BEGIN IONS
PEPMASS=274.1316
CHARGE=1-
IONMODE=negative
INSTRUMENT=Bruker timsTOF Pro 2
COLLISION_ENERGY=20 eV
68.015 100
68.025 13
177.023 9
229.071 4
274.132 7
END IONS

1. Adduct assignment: [M-H]-
2. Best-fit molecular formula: C13H17N5O2
3. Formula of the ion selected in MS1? C13H16N5O2-
4. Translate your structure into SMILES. CCN1CCN(C(=O)c2ccon2)CC1c1ncc[nH]1
